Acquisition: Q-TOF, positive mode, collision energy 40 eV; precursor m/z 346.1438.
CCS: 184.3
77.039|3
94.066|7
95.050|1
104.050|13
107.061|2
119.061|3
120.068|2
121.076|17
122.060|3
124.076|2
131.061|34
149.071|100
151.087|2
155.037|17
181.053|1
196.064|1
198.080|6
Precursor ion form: [M+H]+. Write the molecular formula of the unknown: C17H20ClN5O. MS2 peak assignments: 198.080 C9H13ClN3+; 155.037 C7H8ClN2+; 149.071 C8H9N2O+; 131.061 C8H7N2+; 121.076 C7H9N2+; 119.061 C7H7N2+; 104.050 C7H6N+. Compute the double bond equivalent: 10. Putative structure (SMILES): CC(C)c1ncncc1C(=O)N1CCN(c2ccc(Cl)cn2)CC1.
